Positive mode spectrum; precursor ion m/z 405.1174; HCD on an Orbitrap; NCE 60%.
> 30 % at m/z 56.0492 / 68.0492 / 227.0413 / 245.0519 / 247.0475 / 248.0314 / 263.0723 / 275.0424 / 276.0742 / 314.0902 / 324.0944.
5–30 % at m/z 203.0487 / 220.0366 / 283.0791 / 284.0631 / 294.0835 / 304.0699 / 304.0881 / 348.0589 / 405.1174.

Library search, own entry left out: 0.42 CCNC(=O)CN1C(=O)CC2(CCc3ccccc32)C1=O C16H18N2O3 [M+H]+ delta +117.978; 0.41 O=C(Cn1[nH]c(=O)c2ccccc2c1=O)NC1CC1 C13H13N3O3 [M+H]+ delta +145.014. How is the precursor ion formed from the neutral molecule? [M+H]+. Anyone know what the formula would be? C19H15F3N4O3. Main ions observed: 324.0944 C18H12F2N3O+; 314.0902 C17H11F3N3+; 275.0424 C14H6F3N2O+; 247.0475 C13H6F3N2+; 56.0492 C3H6N+. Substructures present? carboxylic acid; primary amine; benzene ring; pyridine; pyrrolidine; aryl fluoride. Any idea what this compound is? Tosufloxacin. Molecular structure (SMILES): NC1CCN(c2nc3c(cc2F)c(=O)c(C(=O)O)cn3-c2ccc(F)cc2F)C1.
